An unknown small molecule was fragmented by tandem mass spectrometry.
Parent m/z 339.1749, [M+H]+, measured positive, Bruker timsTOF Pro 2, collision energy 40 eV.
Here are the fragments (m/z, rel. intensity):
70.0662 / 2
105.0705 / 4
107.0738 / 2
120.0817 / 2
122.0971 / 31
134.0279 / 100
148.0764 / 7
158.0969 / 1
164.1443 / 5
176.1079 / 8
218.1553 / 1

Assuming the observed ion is [M+H]+, M is 339.1749 - 1.0073 = 338.1676 Da.
10 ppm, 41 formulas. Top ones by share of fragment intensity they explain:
C17H24ClFN4 +0.8 ppm, 100%
C15H20F2N6O +2.8 ppm, 100%
C17H26N2O3S +3.6 ppm, 100%
Fragments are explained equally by C17H26N2O3S and C17H24ClFN4; identified formula C17H26N2O3S (+3.6 ppm, RDBE 6).
Taking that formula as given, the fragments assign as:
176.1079 C11H14NO+, loss of C6H13NO2S
164.1443 C11H18N+, loss of C6H9NO3S
148.0764 C9H10NO+, loss of C8H17NO2S
134.0279 C4H8NO2S+, loss of C13H19NO
122.0971 C8H12N+, loss of C9H15NO3S
105.0705 C8H9+, loss of C9H18N2O3S
Fragment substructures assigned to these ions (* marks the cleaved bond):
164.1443 *N(c1cc(C)ccc1C)C(C)C
148.0764 *C(=O)N(*)c1cc(C)ccc1C
134.0279 *CN1CCCS1(=O)=O
122.0971 *N(*)c1cc(C)ccc1C
So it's Cc1ccc(C)c(N(C(=O)CCN2CCCS2(=O)=O)C(C)C)c1, which fits C17H26N2O3S.
